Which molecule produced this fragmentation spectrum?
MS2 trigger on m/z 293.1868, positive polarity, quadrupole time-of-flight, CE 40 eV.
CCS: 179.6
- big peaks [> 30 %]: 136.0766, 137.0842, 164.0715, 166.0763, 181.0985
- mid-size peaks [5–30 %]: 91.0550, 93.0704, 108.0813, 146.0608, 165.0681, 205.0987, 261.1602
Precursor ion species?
[M+H]+
What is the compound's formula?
C16H24N2O3
Predicted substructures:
amide, phenol, methoxy, pyridine
Canonical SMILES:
COC(C)(CNC(=O)c1cc(O)nc(C(C)C)c1)C1CC1
